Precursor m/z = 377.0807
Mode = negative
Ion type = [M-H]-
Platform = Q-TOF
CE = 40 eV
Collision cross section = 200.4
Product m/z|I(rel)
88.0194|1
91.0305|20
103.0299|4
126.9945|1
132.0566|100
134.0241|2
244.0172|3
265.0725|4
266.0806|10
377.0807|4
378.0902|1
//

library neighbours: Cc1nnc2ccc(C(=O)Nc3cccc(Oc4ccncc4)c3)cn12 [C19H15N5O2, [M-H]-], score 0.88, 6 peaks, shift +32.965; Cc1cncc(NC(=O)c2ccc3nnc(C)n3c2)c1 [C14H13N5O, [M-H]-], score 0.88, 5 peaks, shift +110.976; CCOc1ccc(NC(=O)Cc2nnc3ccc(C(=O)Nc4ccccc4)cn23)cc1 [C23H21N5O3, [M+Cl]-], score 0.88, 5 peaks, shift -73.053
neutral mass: 378.0884
formula: C20H15ClN4O2
precursor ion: C20H14ClN4O2-
fragments: 266.0806 C14H10N4O2-; 265.0725 C14H9N4O2-; 132.0566 C7H6N3-
name: N-[4-(2-chlorophenoxy)phenyl]-3-methyl-[1,2,4]triazolo[4,3-a]pyridine-6-carboxamide
smiles: Cc1nnc2ccc(C(=O)Nc3ccc(Oc4ccccc4Cl)cc3)cn12
